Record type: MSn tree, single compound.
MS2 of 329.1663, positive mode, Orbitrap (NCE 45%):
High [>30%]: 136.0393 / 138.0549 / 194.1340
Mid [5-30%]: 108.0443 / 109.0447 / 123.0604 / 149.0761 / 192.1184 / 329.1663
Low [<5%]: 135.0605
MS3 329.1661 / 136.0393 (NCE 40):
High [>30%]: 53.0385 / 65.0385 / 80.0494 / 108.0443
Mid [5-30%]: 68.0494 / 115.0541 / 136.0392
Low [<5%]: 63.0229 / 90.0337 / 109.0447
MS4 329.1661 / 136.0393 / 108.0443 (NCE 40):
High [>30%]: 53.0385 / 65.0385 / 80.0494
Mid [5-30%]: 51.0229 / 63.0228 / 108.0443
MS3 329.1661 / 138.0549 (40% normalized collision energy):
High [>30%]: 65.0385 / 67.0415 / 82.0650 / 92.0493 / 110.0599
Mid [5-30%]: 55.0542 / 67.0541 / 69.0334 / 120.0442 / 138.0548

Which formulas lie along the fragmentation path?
C19H22FN2O2+, minus C12H16FN gives C7H6NO2+, minus CO gives C6H6NO+
C19H22FN2O2+, minus C12H14FN gives C7H8NO2+
adduct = [M+H]+
formula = C19H21FN2O2
smiles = Cc1cc(=O)[nH]cc1C(=O)N1CCCC(c2ccc(F)cc2)CC1
